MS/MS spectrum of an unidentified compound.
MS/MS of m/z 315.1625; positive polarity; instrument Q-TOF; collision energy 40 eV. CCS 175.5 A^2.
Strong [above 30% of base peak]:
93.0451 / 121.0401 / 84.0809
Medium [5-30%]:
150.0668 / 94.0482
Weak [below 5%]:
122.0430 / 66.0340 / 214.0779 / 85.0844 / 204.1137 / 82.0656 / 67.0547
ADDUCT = [M+H]+
PRECURSOR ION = C17H20FN4O+
FRAGMENTS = 150.0668 C7H8N3O+, 121.0401 C6H5N2O+, 93.0451 C5H5N2+, 84.0809 C5H10N+, 66.0340 C4H4N+
DIAGNOSTIC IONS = 84.0809 = tetrahydropyridinium (piperidine type)
FORMULA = C17H19FN4O
RDBE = 10
SMILES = Cc1cnc(C(=O)N2CCC(Nc3ccc(F)cc3)CC2)cn1
